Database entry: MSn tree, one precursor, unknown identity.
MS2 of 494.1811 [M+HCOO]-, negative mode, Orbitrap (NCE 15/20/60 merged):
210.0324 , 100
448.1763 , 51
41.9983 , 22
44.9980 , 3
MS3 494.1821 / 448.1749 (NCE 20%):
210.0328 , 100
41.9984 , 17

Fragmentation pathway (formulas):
C22H29ClN5O6-, minus CH2O2 gives C21H27ClN5O4-
Formula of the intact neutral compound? C21H28ClN5O4. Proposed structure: CC1CN(C(=O)Cn2cc(NC(=O)NCC(C)(O)c3cccc(Cl)c3)cn2)CC(C)O1.
